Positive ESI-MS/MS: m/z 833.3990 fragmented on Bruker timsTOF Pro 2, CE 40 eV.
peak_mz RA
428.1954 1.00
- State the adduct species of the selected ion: [2M+Na]+
- Mass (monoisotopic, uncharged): 405.2052
- Based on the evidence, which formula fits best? C24H27N3O3
- Peak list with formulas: 428.1954 C24H27N3NaO3+
